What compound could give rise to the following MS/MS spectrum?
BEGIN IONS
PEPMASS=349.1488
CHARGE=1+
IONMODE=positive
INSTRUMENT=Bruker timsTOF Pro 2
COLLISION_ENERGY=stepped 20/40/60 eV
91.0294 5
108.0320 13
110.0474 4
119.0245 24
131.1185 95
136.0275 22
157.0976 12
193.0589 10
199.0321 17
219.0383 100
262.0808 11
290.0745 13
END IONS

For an [M+H]+ ion, the uncharged species has mass 349.1488 - 1.0073 = 348.1415 Da.
Only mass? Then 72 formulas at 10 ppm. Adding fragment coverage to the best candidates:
C14H19F3N4O3 +1.7 ppm, 100%
C10H21N8O4P -2.3 ppm, 100%
C12H16N10O3 +2.4 ppm, 100%
C17H18F2N4O2 +5.0 ppm, 100%
The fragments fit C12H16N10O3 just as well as C14H19F3N4O3, but the true formula is C14H19F3N4O3 (+1.7 ppm, RDBE 6).
Consistent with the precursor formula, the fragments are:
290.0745 C11H11F3N3O3+, loss of C3H9N
262.0808 C10H11F3N3O2+, loss of C4H9NO
219.0383 C8H6F3N2O2+, loss of C6H14N2O
157.0976 C7H13N2O2+, loss of C7H7F3N2O
131.1185 C6H15N2O+, loss of C8H5F3N2O2
119.0245 C6H3N2O+, loss of C8H17F3N2O2
108.0320 C5H4N2O+, loss of C9H16F3N2O2
Q: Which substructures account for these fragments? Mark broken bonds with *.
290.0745 *C(=O)C(C)NC(=O)Nc1ccc(OCC(F)(F)F)nc1
262.0808 *C(C)NC(=O)Nc1ccc(OCC(F)(F)F)nc1
219.0383 *C(=O)Nc1ccc(OCC(F)(F)F)nc1
157.0976 *C(=O)NC(C)C(=O)NCCC
Assigned: N-propyl-2-({[6-(2,2,2-trifluoroethoxy)pyridin-3-yl]carbamoyl}amino)propanamide / C14H19F3N4O3 / CCCNC(=O)C(C)NC(=O)Nc1ccc(OCC(F)(F)F)nc1
Without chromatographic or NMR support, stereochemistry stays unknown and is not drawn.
